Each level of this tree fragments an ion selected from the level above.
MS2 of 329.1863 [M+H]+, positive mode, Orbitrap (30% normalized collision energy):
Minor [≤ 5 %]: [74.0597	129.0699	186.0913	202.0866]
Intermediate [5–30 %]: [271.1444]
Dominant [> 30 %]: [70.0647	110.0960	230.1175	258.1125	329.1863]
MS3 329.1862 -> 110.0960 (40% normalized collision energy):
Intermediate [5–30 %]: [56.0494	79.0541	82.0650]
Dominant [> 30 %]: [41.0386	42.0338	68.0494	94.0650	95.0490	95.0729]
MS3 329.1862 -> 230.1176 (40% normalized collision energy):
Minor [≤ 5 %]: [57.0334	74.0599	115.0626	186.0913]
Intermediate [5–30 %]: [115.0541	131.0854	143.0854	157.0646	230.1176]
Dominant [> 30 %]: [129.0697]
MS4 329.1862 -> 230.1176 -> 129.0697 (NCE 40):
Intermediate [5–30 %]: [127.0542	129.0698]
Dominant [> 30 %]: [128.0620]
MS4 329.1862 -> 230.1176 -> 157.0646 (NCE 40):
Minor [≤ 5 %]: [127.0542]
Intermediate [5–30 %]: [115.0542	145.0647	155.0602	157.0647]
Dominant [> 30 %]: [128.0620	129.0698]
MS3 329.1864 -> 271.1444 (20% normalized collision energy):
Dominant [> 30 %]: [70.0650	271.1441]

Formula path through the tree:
C19H25N2O3+ -(C12H13NO3)-> C7H12N+
C19H25N2O3+ -(C5H9NO)-> C14H16NO2+ -(C4H7NO2)-> C10H9+
C19H25N2O3+ -(C5H9NO)-> C14H16NO2+ -(C3H7NO)-> C11H9O+
C19H25N2O3+ -(C3H6O)-> C16H19N2O2+
{"formula": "C19H24N2O3", "name": "1'-{3-[cyclopropyl(methyl)amino]-2-hydroxypropyl}-2,3-dihydrospiro[indene-1,3'-pyrrolidine]-2',5'-dione", "smiles": "CN(CC(O)CN1C(=O)CC2(CCc3ccccc32)C1=O)C1CC1"}
